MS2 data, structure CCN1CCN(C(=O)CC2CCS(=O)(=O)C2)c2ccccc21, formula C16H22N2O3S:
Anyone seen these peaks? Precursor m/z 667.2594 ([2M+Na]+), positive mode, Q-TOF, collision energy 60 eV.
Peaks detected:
# +++, 30-100%
81.034 [C5H5O+] 345.124 [C16H22N2NaO3S+]
# ++, 5-30%
176.998 236.051 258.036
Collision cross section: 251.7
